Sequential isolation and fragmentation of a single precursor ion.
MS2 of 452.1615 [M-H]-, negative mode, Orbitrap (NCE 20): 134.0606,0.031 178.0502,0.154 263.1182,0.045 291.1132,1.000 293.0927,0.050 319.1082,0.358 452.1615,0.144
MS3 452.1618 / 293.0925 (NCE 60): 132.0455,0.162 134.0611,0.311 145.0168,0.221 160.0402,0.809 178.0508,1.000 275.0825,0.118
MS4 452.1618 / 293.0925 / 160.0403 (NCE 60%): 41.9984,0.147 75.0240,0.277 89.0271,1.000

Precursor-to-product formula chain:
C27H22N3O4-, minus C10H9NO gives C17H13N2O3-, minus C8H7NO gives C9H6NO2-
Question: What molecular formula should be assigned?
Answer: C27H23N3O4
Question: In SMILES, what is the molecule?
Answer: c12cc(C(=O)N3c4ccccc4CCC3C(=O)Nc3ccccc3C)ccc1C(=O)N(C)C2=O
